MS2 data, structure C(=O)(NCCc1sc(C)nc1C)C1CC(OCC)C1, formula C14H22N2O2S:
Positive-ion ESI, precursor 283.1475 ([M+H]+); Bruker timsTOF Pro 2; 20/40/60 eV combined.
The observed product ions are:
65.0387 8 C5H5+
70.9950 3
97.0111 4 C5H5S+
98.0605 2 C5H8NO+
99.0267 29
99.0445 7 C5H7O2+
126.0377 10 C6H8NS+
127.0455 15 C6H9NS+
127.0761 3 C7H11O2+
140.0534 100 C7H10NS+
142.0500 6
157.0799 25 C7H13N2S+
167.0527 4
183.0587 2 C8H11N2OS+
237.1061 30 C12H17N2OS+
283.1482 62 C14H23N2O2S+
CCS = 164.2
